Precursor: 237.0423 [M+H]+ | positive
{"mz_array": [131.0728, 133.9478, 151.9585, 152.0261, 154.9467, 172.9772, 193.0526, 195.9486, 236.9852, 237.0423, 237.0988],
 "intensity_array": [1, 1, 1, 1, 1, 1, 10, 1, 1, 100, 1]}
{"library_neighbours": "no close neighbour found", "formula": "C11H9ClN2O2", "fragments": "193.0526 C10H10ClN2+", "rdbe": "8", "groups": "carboxylic acid, benzene ring, pyrazole, aryl chloride", "smiles": "Cc1c(C(=O)O)cnn1-c1cccc(Cl)c1", "instrument": "Orbitrap ID-X", "collision_energy": "NCE 20"}
